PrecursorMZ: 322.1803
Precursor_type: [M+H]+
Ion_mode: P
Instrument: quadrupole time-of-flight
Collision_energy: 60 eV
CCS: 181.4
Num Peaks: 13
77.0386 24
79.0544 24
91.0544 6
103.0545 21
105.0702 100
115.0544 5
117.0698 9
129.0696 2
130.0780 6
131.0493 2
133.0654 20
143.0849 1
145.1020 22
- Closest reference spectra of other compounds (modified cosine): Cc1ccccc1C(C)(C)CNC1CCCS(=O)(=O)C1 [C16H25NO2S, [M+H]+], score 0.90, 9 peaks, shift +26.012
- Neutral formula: C21H23NO2
- Major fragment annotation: 145.1020 C11H13+, 133.0654 C9H9O+, 117.0698 C9H9+, 105.0702 C8H9+, 103.0545 C8H7+, 91.0544 C7H7+, 79.0544 C6H7+, 77.0386 C6H5+
- Motif-indicating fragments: 91.0544 = benzyl/tropylium, 77.0386 = phenyl
- Structure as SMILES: O=C(Cc1ccc2c(c1)CCCC2)NC1CCOc2ccccc21
